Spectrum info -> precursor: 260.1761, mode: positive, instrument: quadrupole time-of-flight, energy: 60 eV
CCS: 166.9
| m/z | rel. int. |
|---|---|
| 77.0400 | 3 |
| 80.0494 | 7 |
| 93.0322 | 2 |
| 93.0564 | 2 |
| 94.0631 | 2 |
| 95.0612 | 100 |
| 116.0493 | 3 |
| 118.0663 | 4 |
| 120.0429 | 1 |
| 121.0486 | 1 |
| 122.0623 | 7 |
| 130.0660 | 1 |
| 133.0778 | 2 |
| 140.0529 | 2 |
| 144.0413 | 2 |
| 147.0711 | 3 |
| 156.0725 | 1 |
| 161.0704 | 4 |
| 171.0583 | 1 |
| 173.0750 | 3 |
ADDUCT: [M+H]+
NEUTRAL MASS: 259.1685
CANDIDATE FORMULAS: C15H21N3O (+1.4 ppm), C12H22FN3O2 (-3.0 ppm), C13H26NO2P (-5.0 ppm), C14H26ClNO (-5.7 ppm); 6 CHNOPSFCl formulas within 10 ppm
FORMULA: C15H21N3O
SMILES: CCC(C)Oc1cccc(NCc2cnn(C)c2)c1
